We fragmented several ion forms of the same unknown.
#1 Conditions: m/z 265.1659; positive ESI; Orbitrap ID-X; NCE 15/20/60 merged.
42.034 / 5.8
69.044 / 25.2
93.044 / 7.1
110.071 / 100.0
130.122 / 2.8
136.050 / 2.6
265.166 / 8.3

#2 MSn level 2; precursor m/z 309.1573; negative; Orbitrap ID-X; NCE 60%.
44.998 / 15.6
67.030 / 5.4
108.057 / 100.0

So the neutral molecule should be 264.1586 from 265.1659 as [M+H]+, 264.1591 from 309.1573 as [M+HCOO]-.
Empirical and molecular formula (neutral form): C13H20N4O2
Note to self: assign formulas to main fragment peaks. from the [M+HCOO]- precursor, 108.057 C5H6N3-, 67.030 C3H3N2-
Which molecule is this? 3-(2-methylpyrimidin-4-yl)-1-[1-(oxan-4-yl)ethyl]urea
Identify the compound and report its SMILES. Cc1nccc(NC(=O)NC(C)C2CCOCC2)n1
